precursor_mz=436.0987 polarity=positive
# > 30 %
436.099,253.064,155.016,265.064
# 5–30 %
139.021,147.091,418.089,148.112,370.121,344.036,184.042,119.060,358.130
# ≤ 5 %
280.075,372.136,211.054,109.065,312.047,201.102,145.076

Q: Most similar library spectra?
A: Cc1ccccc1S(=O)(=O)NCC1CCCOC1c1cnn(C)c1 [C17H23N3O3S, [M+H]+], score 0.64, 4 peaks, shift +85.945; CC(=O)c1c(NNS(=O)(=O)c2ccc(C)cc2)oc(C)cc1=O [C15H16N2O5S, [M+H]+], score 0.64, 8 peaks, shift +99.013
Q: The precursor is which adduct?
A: [M+H]+
Q: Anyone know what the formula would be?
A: C19H21N3O5S2
Q: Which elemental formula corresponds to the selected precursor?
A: C19H22N3O5S2+
Q: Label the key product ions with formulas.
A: 265.064 C12H13N2O3S+, 253.064 C11H13N2O3S+, 155.016 C7H7O2S+
Q: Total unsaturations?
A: 11
Q: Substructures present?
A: sulfone, sulfonamide, benzene ring
Q: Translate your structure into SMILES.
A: c1cc(S(=O)(=O)NCCc2nc(CS(=O)(=O)c3ccc(C)cc3)no2)ccc1C
Q: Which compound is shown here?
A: 4-METHYL-N-(2-{3-[(4-METHYLBENZENESULFONYL)METHYL]-1,2,4-OXADIAZOL-5-YL}ETHYL)BENZENE-1-SULFONAMIDE
Q: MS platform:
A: Orbitrap ID-X
Q: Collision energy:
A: NCE 20
